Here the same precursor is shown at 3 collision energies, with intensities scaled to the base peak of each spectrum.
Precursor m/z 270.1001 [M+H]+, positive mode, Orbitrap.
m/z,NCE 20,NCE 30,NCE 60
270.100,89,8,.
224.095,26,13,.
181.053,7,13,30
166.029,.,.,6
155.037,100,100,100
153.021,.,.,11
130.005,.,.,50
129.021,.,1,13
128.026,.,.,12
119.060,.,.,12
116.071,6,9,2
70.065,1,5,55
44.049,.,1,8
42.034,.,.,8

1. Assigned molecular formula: C12H16ClN3O2
2. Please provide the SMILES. CC(C(=O)O)N1CCN(c2ccc(Cl)cn2)CC1
